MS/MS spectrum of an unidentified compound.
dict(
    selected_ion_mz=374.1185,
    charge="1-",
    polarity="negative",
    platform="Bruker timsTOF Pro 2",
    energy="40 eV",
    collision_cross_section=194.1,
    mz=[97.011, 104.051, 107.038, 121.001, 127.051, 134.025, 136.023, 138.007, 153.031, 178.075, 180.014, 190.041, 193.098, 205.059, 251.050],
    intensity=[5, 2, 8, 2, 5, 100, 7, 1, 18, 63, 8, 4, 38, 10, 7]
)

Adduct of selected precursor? [M-H]-. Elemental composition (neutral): C18H21N3O4S. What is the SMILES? c1(NC(=O)CN(C)C(=O)CNC(=O)c2ccc(C)s2)ccc(OC)cc1.
